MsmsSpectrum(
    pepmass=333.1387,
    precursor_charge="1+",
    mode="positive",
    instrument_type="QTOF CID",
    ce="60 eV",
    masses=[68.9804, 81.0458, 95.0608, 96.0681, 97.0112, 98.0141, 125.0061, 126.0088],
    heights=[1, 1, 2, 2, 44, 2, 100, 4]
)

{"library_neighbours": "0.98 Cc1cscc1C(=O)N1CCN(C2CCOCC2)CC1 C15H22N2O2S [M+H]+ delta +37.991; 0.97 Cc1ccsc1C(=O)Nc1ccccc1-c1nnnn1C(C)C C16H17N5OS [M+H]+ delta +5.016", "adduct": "[M+H]+", "candidate_formulas": "C12H23ClF2N2O4 (-0.1 ppm), C16H20N4O2S (+2.2 ppm), C9H20F3N6O2P (-7.0 ppm), C10H25ClN4O4S (+8.8 ppm); 65 CHNOPSFCl formulas within 10 ppm", "formula": "C16H20N4O2S", "rdbe": "9", "name": "2-methyl-N-[(2R,3R)-1-methyl-2-(1-methyl-1H-pyrazol-5-yl)-6-oxopiperidin-3-yl]thiophene-3-carboxamide", "smiles": "Cc1sccc1C(=O)NC1CCC(=O)N(C)C1c1ccnn1C"}
